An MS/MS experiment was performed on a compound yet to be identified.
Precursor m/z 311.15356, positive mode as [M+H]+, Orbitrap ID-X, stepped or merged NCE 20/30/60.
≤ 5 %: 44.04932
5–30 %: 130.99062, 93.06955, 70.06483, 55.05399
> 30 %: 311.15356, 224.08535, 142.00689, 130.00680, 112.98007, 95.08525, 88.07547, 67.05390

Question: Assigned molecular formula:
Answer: C14H22N4O2S
Question: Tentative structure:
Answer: O=C(NCC1(N2CCOCC2)CCCCC1)c1cnsn1
